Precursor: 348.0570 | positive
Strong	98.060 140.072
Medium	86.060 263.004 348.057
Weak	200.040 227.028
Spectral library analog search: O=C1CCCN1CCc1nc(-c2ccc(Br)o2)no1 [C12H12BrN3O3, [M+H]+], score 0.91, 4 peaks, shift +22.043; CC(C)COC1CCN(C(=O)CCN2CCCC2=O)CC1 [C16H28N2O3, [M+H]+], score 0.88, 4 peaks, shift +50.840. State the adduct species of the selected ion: [M+H]+. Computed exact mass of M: 347.0495. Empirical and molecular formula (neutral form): C16H14ClN3O2S. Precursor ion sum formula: C16H15ClN3O2S+. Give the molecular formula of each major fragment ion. 263.004 C12H8ClN2OS+; 227.028 C12H7N2OS+; 98.060 C5H8NO+; 86.060 C4H8NO+. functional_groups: lactam; benzene ring; thiophene; aryl chloride. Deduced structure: O=C1CCCN1CCc1nc(-c2sc3ccccc3c2Cl)no1. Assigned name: 1-{2-[3-(3-chloro-1-benzothiophen-2-yl)-1,2,4-oxadiazol-5-yl]ethyl}pyrrolidin-2-one. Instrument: Bruker timsTOF Pro 2. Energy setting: 20 eV. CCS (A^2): 177.7.
